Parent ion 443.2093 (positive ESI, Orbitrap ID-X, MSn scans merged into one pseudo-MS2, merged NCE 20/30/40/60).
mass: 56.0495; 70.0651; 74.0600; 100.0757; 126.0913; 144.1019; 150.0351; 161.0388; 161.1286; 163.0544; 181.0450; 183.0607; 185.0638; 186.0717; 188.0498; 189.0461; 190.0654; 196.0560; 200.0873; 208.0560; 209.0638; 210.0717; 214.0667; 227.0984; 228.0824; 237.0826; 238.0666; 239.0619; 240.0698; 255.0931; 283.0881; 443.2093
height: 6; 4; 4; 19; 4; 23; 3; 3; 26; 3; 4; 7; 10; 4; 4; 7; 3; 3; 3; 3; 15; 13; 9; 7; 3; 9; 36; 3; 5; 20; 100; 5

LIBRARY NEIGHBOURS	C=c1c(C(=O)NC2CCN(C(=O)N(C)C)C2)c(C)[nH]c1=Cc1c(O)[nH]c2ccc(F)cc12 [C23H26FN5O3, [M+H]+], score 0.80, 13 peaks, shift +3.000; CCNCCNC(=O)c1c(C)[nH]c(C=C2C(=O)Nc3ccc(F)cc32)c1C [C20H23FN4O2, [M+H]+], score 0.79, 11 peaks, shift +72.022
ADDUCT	[M+H]+
CANDIDATE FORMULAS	C16H27FN10O2S (-0.7 ppm), C23H27FN4O4 (+0.9 ppm), C15H28F6N4O4 (+1.2 ppm), C17H28FN8O3P (+3.2 ppm), C21H24F2N8O (-4.7 ppm); 80 CHNOPSFCl formulas within 5 ppm
FORMULA	C23H27FN4O4
